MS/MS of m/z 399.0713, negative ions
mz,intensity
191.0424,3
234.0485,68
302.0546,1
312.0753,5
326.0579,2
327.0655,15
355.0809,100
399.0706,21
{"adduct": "[M-H]-", "neutral_mass": "400.0783", "formula": "C19H11F3N4O3", "precursor_ion": "C19H10F3N4O3-", "fragments": "355.0809 C18H10F3N4O-", "neutral_losses": "CO2 (carbon dioxide) to 355.0809", "rdbe": "15", "groups": "carboxylic acid; benzene ring; pyrimidine; aryl fluoride", "smiles": "O=C(O)CCc1nc2cc(F)c(F)cc2c2nc(=O)c(-c3ccc(F)cc3)nn12", "name": "3-[9,10-difluoro-3-(4-fluorophenyl)-2-oxo-2H-[1,2,4]triazino[2,3-c]quinazolin-6-yl]propanoic acid", "instrument": "Bruker timsTOF Pro 2", "collision_energy": "20 eV", "ccs": "185.6"}
